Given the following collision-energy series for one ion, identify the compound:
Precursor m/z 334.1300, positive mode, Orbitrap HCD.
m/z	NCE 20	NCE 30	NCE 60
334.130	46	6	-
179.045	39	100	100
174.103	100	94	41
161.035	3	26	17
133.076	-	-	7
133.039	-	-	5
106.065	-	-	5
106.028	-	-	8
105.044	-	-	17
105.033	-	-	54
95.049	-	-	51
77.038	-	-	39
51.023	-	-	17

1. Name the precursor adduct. [M+H]+
2. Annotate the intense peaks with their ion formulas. 174.103 C10H12N3+, 161.035 C8H5N2O2+, 105.044 C6H5N2+, 105.033 C7H5O+, 77.038 C6H5+, 51.023 C4H3+
3. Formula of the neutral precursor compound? C18H15N5O2
4. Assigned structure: Cc1ccn(-c2cccc(NC(=O)c3cc(-c4ccoc4)n[nH]3)c2)n1
